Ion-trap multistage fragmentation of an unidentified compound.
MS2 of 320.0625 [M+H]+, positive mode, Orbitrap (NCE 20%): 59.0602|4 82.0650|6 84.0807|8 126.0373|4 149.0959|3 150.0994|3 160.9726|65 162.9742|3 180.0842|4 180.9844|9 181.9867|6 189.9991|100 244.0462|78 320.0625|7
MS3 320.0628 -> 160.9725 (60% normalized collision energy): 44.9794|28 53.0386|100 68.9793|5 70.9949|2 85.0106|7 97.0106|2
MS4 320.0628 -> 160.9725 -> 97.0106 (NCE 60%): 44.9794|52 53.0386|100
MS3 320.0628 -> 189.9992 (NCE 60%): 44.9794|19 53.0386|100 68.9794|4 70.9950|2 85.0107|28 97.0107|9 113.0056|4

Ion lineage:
C12H18NO5S2+ -(C7H13NO3)-> C5H5O2S2+ -(O2S)-> C5H5S+
C12H18NO5S2+ -(C6H10O3)-> C6H8NO2S2+
- Assigned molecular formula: C12H17NO5S2
- Enter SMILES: Cc1ccsc1S(=O)(=O)N1CCC(OCC(=O)O)CC1
